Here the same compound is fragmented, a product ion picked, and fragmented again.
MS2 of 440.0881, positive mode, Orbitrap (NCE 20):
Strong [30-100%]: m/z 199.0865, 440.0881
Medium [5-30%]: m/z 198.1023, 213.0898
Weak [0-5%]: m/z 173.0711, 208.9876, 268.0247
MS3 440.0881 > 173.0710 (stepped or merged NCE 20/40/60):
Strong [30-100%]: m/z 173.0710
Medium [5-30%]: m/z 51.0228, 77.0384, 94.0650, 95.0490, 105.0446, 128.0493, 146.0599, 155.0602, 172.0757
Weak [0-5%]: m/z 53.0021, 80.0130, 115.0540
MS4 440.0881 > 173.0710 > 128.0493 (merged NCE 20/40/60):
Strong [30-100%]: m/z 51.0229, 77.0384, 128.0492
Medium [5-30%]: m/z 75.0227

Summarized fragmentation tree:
C19H17F3N3O4S+ -(C9H8F3NO3S)-> C10H9N2O+ -(CH3NO)-> C9H6N+
Adduct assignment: [M+H]+. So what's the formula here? C19H16F3N3O4S. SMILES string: C(CNS(=O)(=O)c1ccc(OC(F)(F)F)cc1)n1nc(-c2ccccc2)ccc1=O.
